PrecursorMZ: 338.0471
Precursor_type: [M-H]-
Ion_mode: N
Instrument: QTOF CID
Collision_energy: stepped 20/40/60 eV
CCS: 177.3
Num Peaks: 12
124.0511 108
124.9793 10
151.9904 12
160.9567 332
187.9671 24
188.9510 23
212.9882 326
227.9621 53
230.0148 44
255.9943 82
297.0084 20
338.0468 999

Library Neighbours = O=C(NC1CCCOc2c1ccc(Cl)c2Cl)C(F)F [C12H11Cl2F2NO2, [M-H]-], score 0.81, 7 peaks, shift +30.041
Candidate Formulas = C11H18NO7PS (+0.6 ppm), C15H15Cl2N3O2 (+0.7 ppm), C13H13F4NO3S (-2.5 ppm), C8H16F2NO9P (+3.8 ppm), C13H19ClFNO2S2 (+4.1 ppm); 105 CHNOPSFCl formulas within 10 ppm
Formula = C15H15Cl2N3O2
Groups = amide, benzene ring, imidazole, aryl chloride
Smiles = O=C(Cn1ccnc1)NC1CCCOc2c1ccc(Cl)c2Cl
